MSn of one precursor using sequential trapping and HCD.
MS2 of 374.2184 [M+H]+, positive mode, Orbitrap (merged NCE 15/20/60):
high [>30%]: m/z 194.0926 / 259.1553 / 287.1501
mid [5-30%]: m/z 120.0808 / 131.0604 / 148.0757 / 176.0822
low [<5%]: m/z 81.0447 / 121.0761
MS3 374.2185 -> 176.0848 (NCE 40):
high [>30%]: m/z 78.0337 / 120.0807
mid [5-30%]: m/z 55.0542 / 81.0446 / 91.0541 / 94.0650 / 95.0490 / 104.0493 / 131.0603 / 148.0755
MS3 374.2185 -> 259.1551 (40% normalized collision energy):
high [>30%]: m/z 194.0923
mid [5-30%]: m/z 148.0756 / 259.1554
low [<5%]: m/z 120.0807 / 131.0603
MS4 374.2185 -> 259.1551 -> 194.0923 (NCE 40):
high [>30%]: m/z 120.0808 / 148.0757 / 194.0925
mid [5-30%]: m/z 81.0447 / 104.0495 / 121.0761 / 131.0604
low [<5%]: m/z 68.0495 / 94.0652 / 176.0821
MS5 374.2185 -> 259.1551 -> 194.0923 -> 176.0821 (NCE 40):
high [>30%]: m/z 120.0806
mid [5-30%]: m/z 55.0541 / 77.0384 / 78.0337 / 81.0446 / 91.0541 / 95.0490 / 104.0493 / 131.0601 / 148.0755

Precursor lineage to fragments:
C19H28N5O3+ -(C5H9NO2)-> C14H19N4O+
formula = C19H27N5O3
smiles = O=C(C1CCCCN1C(=O)c1ccc(N2CCCC2)nn1)N1CCOCC1
